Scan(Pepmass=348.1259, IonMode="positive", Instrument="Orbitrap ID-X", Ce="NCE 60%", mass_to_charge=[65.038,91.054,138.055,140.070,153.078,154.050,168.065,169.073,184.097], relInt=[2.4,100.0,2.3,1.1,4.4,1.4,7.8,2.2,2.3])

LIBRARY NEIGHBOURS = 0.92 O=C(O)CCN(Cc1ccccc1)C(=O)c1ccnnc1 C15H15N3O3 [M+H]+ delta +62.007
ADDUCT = [M+H]+
FORMULA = C18H21NO4S
FRAGMENTS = 168.065 C8H10NO3+, 153.078 C8H11NO2+, 91.054 C7H7+
DIAGNOSTIC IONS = 91.054 = benzyl/tropylium
SMILES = COc1cc(NC(=O)CSCc2ccccc2)cc(OC)c1OC
